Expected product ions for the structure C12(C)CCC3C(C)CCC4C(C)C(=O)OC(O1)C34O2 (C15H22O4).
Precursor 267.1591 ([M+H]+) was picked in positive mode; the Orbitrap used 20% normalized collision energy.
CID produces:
133.1011 11 C10H13+
159.1167 15 C12H15+
161.1324 16 C12H17+
179.1065 14 C11H15O2+
193.1586 21 C13H21O+
203.1429 100 C14H19O+
207.1378 32 C13H19O2+
221.1535 30 C14H21O2+
231.1379 20 C15H19O2+
239.1640 30 C14H23O3+
249.1484 12 C15H21O3+
267.1587 12 C15H23O4+
